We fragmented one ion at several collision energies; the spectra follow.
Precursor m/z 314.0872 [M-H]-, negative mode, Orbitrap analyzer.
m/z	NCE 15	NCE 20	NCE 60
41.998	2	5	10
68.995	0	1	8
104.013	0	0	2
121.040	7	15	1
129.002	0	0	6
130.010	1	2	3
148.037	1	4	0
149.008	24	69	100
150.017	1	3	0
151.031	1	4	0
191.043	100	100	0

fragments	121.040 C6H5N2O-
formula	C12H12F3N5O2
smiles	CC(C(=O)Nc1cnn(C)c1)n1nc(C(F)(F)F)ccc1=O
